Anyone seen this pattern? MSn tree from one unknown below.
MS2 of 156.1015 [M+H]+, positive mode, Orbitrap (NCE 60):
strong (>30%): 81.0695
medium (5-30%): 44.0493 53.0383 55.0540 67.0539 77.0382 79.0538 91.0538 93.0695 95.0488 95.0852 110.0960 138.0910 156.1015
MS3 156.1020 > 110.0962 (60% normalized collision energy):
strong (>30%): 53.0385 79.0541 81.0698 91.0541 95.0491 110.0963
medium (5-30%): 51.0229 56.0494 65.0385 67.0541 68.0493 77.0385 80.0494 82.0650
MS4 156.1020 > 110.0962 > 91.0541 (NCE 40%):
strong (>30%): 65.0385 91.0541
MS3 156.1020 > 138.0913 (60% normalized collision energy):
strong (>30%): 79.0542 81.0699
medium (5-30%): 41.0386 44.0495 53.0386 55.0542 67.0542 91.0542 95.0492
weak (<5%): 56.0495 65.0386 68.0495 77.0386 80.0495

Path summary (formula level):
C8H14NO2+ -(CH2O2)-> C7H12N+ -(H5N)-> C7H7+
C8H14NO2+ -(H2O)-> C8H12NO+
What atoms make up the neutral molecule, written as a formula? C8H13NO2
Elucidated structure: C1NCC2CCC1C2C(=O)O
Best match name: 3-AZABICYCLO[3.2.1]OCTANE-8-CARBOXYLIC ACID
